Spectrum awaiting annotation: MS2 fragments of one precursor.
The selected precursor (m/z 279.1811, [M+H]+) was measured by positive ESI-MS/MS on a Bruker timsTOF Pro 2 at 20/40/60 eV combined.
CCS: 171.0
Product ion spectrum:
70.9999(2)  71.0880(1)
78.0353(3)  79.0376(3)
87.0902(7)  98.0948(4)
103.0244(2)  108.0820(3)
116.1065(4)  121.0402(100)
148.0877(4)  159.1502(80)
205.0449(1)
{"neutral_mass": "278.1743", "precursor_ion": "C14H23N4O2+", "formula": "C14H22N4O2", "groups": "alcohol; tertiary amine; urea; pyridine; piperazine", "smiles": "CCC(CO)N1CCN(C(=O)Nc2cccnc2)CC1"}
